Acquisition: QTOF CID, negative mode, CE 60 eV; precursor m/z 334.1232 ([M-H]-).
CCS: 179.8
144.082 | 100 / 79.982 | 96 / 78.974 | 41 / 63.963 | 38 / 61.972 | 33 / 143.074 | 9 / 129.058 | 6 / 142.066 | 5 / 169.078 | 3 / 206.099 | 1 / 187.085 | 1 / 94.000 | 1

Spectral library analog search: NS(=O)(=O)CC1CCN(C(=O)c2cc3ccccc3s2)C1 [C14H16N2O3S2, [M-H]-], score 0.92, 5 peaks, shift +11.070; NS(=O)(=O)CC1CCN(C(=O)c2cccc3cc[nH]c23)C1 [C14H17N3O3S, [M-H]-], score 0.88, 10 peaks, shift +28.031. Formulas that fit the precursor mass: C16H21N3O3S (+0.3 ppm), C12H24ClF2NO5 (-1.9 ppm), C12H25F3NO2PS (+2.7 ppm), C9H15F6N7 (+3.5 ppm), C16H21F4NS (-7.8 ppm); 56 CHNOPSFCl formulas within 10 ppm. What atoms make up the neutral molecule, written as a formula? C16H21N3O3S. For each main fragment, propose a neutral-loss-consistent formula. 144.082 C10H10N-; 79.982 H2NO2S-; 78.974 HNO2S-; 63.963 O2S-; 61.972 NOS-. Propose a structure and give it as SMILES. Cc1ccc2[nH]c(C(=O)N3CCCC3CS(N)(=O)=O)cc2c1C.
